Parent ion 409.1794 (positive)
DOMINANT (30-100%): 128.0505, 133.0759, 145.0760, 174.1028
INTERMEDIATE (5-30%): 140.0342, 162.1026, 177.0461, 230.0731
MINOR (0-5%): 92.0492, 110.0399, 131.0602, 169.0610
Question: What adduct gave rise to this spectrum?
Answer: [M+H]+
Question: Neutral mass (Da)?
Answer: 408.1710
Question: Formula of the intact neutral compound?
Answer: C21H21FN6O2
Question: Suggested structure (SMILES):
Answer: O=C(NCc1ncccc1F)c1coc(CCNCCc2nc3ccccc3[nH]2)n1
Question: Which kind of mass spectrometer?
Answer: Orbitrap ID-X
Question: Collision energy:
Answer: 60% (normalized)
